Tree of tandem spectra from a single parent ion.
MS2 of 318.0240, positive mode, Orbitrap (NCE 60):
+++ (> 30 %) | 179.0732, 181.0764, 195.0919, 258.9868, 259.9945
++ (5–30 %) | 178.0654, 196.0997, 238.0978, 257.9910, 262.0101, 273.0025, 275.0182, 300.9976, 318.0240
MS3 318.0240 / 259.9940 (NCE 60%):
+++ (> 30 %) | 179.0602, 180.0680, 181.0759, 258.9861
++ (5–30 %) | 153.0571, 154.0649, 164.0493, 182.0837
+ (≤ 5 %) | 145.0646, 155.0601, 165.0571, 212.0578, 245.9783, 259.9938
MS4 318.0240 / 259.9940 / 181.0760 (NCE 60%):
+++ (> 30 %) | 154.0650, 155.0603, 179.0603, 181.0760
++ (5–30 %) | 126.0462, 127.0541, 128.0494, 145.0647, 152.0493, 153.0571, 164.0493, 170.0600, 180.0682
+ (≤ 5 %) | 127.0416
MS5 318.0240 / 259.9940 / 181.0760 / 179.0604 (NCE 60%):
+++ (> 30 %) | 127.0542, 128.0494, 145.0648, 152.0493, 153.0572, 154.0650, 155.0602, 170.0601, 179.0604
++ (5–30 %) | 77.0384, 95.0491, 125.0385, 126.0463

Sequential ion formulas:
C14H13BrN3O+, minus C2H4NO gives C12H9BrN2+, minus Br gives C12H9N2+, minus H2 gives C12H7N2+
Adduct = [M+H]+
Formula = C14H12BrN3O
Smiles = Nc1ncc(Br)cc1-c1ccc2c(c1)CCNC2=O
